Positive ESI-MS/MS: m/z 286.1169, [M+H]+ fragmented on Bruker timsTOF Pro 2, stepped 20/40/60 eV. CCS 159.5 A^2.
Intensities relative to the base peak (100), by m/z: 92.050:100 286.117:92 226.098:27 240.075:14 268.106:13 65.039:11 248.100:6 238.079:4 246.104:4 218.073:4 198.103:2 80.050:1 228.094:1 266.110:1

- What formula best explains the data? C13H14F3N3O
- Best-matching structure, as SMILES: OCCCc1cn(Cc2ccccn2)nc1C(F)(F)F
- What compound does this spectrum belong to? 3-{1-[(pyridin-2-yl)methyl]-3-(trifluoromethyl)-1H-pyrazol-4-yl}propan-1-ol
